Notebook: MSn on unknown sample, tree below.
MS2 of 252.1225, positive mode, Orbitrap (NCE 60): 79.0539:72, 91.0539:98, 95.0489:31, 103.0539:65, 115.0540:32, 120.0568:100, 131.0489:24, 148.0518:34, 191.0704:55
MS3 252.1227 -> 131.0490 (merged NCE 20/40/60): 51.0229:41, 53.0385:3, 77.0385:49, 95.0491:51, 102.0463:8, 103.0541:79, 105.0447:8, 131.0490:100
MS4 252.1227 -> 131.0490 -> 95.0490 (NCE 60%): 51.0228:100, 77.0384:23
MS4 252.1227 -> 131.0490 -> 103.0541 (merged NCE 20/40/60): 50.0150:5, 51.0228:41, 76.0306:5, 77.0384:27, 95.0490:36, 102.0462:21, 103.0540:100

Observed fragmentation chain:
C13H18NO4+ -(C4H11NO3)-> C9H7O+ -(C3)-> C6H7O+
C13H18NO4+ -(C4H11NO3)-> C9H7O+ -(CO)-> C8H7+
adduct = [M+H]+
formula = C13H17NO4
class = Benzoic acids and derivatives
smiles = C=CCc1cc(OC)c(O)c(C(=O)NCCO)c1
name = Alibendol
